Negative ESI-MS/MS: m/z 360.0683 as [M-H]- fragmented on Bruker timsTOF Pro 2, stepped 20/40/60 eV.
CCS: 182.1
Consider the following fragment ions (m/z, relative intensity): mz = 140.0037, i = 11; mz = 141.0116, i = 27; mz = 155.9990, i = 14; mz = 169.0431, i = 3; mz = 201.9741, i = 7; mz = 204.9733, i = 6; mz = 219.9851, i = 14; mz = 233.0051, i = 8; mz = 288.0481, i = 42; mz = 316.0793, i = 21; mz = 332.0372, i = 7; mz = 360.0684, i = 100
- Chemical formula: C15H20ClNO5S
- Canonical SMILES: CCOc1cc(C)c(Cl)cc1S(=O)(=O)N1CCC(C(=O)O)CC1
